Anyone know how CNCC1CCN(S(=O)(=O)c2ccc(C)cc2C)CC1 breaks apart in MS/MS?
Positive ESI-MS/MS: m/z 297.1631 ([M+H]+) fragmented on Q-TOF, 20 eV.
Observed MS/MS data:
105.0699:5[C8H9+] 169.0323:7[C8H9O2S+] 266.1216:100[C14H20NO2S+] 268.1191:6 297.1632:32[C15H25N2O2S+]
